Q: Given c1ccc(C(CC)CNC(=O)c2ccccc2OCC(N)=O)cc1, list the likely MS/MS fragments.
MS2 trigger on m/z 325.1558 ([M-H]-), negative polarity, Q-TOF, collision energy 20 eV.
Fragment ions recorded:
132.0457 2
135.0562 5
136.0404 25
145.0406 44
150.0556 2
175.0513 36
267.1508 17
268.1352 13
325.1560 100
Ion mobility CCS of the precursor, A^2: 180.9
